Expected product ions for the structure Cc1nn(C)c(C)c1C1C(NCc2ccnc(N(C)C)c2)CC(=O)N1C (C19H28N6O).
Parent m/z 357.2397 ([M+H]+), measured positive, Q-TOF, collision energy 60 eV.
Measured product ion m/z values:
large (> 30 %):
106.0653; 120.0684; 123.0917; 136.0993; 147.0905; 148.0872
medium (5–30 %):
135.0918
Collision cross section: 189.8
